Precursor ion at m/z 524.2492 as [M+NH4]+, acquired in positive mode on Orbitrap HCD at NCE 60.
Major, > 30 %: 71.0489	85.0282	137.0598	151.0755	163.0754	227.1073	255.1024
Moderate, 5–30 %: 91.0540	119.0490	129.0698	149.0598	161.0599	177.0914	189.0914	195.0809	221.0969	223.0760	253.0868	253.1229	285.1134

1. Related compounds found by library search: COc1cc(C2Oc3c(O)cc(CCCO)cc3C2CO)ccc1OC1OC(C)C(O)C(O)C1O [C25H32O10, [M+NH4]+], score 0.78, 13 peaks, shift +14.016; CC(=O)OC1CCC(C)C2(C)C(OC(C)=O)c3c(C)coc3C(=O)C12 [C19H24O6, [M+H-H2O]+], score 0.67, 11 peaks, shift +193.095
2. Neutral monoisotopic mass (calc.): 506.2152
3. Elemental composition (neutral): C26H34O10
4. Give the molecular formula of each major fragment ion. 255.1024 C16H15O3+, 189.0914 C12H13O2+, 163.0754 C10H11O2+, 151.0755 C9H11O2+, 137.0598 C8H9O2+, 119.0490 C8H7O+, 85.0282 C4H5O2+, 71.0489 C4H7O+
5. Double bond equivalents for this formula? 10
6. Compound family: Phenylpropanoids and polyketides > 2-arylbenzofuran flavonoids
7. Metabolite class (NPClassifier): Shikimates and Phenylpropanoids > Lignans > Neolignans
8. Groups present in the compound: alcohol; methoxy; glycoside; benzene ring
9. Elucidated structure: c1c(CCCO)cc2c(c1OC)OC(c1ccc(OC3OC(C)C(O)C(O)C3O)c(OC)c1)C2CO
10. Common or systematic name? Icariside E4
11. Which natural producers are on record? Acer truncatum, Acer saccharum
